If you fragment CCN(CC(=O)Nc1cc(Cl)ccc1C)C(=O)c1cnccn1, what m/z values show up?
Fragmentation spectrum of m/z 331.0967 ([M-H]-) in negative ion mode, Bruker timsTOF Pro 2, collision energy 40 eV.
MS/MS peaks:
mz,intensity,formula
79.0300,88,C4H3N2-
134.0363,16,C6H4N3O-
135.0438,25,
136.0877,20,C7H10N3-
140.0273,100,C7H7ClN-
150.0675,15,C7H8N3O-
162.0680,8,C8H8N3O-
222.0204,33,C10H7ClN2O2-
Collision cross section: 188.7
